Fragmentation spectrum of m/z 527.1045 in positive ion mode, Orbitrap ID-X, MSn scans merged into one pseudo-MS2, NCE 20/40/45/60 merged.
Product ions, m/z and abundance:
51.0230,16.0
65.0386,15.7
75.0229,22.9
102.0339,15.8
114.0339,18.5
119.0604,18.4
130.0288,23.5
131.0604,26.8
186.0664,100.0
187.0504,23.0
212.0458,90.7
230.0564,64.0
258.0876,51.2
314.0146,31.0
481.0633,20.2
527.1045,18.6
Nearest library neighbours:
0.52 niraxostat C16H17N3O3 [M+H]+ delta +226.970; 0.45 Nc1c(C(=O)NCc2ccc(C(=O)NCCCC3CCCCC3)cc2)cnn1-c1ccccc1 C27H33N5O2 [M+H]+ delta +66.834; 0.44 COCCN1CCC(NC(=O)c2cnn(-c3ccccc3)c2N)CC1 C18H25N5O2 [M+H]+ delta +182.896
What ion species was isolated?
[M+H]+
From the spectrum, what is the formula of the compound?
C24H17ClF2N6O4
Fragment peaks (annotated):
258.0876 C13H12N3O3+; 230.0564 C11H8N3O3+; 212.0458 C11H6N3O2+; 186.0664 C10H8N3O+; 75.0229 C6H3+
The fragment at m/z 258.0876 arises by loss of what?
C11H6ClF2N3O
2D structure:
CCOC(=O)c1cnn(-c2ccccc2)c1NC(=O)c1cc2nc(-c3ccco3)cc(C(F)(F)Cl)n2n1
Structure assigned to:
Mycro3
